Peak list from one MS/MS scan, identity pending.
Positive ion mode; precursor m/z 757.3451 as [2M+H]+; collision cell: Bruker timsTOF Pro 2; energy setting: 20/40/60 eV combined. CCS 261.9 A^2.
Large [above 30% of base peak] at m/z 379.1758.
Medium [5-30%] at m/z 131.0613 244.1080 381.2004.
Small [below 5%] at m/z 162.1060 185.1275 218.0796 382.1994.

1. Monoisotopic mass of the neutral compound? 378.1692
2. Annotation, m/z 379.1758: C21H23N4O3+
3. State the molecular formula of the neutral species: C21H22N4O3
4. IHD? 13
5. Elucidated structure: C1(C(=O)N(C)Cc2nc3ccccc3[nH]2)CC(=O)N(c2cccc(OC)c2)C1
